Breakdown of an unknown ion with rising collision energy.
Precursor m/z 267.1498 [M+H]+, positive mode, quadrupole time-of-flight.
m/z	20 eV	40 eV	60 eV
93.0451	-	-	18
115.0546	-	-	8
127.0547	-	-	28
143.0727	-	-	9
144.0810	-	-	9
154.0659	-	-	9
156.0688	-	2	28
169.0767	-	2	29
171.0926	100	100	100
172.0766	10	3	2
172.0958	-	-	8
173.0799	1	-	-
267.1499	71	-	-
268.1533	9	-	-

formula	C17H18N2O
smiles	CC1CC(C(=O)Nc2ccncc2-c2ccccc2)C1
name	3-methyl-N-(3-phenylpyridin-4-yl)cyclobutane-1-carboxamide
